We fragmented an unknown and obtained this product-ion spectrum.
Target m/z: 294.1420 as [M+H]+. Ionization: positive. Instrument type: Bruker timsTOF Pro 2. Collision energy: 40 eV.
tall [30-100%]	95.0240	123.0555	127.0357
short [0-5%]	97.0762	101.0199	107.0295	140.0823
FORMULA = C15H17F2N3O
SMILES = CCn1cc(C(=O)NCC(C)c2ccc(F)c(F)c2)cn1
